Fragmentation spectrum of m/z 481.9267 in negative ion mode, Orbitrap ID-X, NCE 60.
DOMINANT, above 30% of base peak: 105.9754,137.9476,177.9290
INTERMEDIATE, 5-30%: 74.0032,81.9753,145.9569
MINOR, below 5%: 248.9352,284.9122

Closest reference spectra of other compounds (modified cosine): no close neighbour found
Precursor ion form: [M-H]-
Monoisotopic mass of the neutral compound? 482.9340
What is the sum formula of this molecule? C18H11Cl2N3O3S3
Structure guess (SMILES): CS(=O)(=O)c1ccc(NC(=O)c2cc(C#N)c(Sc3c(Cl)cncc3Cl)s2)cc1
